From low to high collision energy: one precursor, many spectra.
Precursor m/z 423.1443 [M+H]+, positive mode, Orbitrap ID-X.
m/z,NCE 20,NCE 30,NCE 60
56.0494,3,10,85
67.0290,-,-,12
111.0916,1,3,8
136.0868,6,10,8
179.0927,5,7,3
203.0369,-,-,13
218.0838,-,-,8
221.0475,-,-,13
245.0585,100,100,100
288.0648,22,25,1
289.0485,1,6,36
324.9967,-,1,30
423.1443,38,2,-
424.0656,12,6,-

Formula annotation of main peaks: 288.0648 C13H11ClN5O+; 245.0585 C12H10ClN4+; 136.0868 C7H10N3+. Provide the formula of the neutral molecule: C20H19ClN8O. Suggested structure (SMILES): Cc1nn(C)c(C)c1C=NNC(=O)c1nc2nc(-c3ccc(Cl)cc3)cc(C)n2n1.
